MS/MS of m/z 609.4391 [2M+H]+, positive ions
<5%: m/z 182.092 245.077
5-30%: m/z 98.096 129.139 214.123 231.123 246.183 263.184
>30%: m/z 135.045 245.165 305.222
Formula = C18H28N2O2
Fragments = 305.222 C18H29N2O2+; 246.183 C16H24NO+; 245.165 C15H21N2O+; 214.123 C14H16NO+; 135.045 C8H7O2+; 129.139 C7H17N2+; 98.096 C6H12N+
Rdbe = 6
Smiles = CNCC1CCCN(C(=O)Cc2ccccc2OC(C)C)C1
Instrument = Bruker timsTOF Pro 2
Collision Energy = 60 eV
Ccs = 247.4
